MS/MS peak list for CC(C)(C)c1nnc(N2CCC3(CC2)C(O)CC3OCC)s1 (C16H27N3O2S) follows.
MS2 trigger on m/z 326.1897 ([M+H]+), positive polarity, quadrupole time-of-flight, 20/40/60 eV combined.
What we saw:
MZ: [84.9853,114.0125,141.0485,170.0752,236.1217,239.1079,252.1530,254.1326,262.1376,280.1482,282.1610,326.1905]
rel_int: [0.03,0.03,0.09,0.28,0.03,0.03,0.03,0.12,0.02,0.05,0.03,1.00]
Collision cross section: 182.2
